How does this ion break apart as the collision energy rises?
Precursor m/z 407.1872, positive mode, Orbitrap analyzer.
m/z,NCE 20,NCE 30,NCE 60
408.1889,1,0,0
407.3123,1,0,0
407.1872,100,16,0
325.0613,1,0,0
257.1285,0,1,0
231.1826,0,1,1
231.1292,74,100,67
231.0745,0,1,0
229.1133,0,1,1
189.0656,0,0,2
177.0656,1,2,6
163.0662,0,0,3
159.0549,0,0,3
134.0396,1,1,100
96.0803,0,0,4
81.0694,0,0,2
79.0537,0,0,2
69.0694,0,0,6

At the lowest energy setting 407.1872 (C23H24FN4O2+) is the base peak; at the highest, 134.0396 (C8H5FN+) is.
ADDUCT	[M+H]+
FORMULA	C23H23FN4O2
SMILES	c1(=O)c2ccc(OC)cc2ncn1CC1CCN(Cc2ccc(C#N)cc2F)CC1
